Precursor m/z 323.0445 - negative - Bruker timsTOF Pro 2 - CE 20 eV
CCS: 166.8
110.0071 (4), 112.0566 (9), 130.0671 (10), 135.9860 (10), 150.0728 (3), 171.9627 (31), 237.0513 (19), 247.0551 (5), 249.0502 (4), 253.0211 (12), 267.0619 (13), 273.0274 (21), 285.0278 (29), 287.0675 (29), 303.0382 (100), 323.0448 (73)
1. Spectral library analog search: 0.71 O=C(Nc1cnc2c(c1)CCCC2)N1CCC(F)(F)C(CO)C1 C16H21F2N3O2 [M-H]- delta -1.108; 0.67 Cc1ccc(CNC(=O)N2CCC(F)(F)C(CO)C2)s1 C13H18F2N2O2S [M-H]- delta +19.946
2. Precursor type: [M-H]-
3. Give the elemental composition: C12H15ClF2N2O2S
4. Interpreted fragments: 303.0382 C12H13ClFN2O2S-; 287.0675 C12H13F2N2O2S-; 273.0274 C11H11ClFN2OS-; 267.0619 C12H12FN2O2S-; 171.9627 C6H3ClNOS-
5. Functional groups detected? alcohol, urea, piperidine, thiophene, aryl chloride
6. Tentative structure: O=C(NCc1ccc(Cl)s1)N1CCC(F)(F)C(CO)C1
